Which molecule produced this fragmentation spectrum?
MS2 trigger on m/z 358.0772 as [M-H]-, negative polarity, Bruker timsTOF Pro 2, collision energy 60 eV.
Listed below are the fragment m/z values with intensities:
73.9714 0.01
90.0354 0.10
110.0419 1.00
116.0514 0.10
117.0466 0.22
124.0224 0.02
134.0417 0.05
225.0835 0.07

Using [M-H]-, the arithmetic 358.0772 + 1.0073 gives 359.0845 Da for M.
formula_candidates=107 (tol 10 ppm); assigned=C16H14FN5O2S; error=-2.1 ppm; rdbe=12
MS2 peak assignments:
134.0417 C8H5FN-, loss of C8H8N4O2S
110.0419 C6H5FN-, loss of C10H8N4O2S
90.0354 C6H4N-, loss of C10H9FN4O2S
Proposed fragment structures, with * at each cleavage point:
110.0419 *Nc1cccc(F)c1
90.0354 *Nc1cccc(*)c1
Pretty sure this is N-(3-fluorophenyl)-2-[(1-phenyl-1H-1,2,3,4-tetrazol-5-yl)methanesulfinyl]acetamide, C16H14FN5O2S, SMILES n1(-c2ccccc2)nnnc1CS(=O)CC(=O)Nc1cccc(F)c1.
